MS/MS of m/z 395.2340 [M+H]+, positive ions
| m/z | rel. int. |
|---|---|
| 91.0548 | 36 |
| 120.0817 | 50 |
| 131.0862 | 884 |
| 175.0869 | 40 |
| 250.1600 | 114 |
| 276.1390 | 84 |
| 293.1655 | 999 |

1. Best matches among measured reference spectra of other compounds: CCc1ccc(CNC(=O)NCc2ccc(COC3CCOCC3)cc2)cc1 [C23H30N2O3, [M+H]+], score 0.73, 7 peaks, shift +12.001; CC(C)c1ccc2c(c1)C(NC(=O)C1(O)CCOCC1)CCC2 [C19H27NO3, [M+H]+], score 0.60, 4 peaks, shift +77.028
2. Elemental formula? C24H30N2O3
3. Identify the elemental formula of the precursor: C24H31N2O3+
4. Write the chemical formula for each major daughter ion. 293.1655 C19H21N2O+, 276.1390 C19H18NO+, 175.0869 C10H11N2O+, 131.0862 C10H11+, 120.0817 C8H10N+
5. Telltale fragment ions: 91.0548 = benzyl/tropylium
6. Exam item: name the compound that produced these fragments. 1-[(4-cyclopropylphenyl)methyl]-3-({4-[(oxan-4-yloxy)methyl]phenyl}methyl)urea
7. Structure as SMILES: O=C(NCc1ccc(COC2CCOCC2)cc1)NCc1ccc(C2CC2)cc1
8. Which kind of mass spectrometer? Bruker timsTOF Pro 2
9. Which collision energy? 20 eV
10. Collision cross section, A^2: 209.4
